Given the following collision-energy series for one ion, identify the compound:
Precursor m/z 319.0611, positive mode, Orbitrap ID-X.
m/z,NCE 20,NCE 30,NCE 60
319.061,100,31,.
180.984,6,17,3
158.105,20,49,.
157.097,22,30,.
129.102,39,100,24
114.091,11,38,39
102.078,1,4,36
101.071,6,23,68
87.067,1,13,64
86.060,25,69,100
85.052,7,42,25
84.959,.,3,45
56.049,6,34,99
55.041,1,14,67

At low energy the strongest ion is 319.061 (C13H17Cl2N2O3+), but at high energy 86.060 (C4H8NO+) outgrows it.
- In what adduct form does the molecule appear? [M+H]+
- What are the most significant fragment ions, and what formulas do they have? 158.105 C7H14N2O2+, 157.097 C7H13N2O2+, 129.102 C6H13N2O+, 102.078 C4H10N2O+, 101.071 C4H9N2O+, 87.067 C4H9NO+, 86.060 C4H8NO+, 85.052 C4H7NO+
- what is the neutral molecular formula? C13H16Cl2N2O3
- Structure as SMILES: CC(Oc1ccc(Cl)cc1Cl)C(=O)NN1CCOCC1
- Which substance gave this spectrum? 2-(2,4-dichlorophenoxy)-N-morpholin-4-ylpropanamide
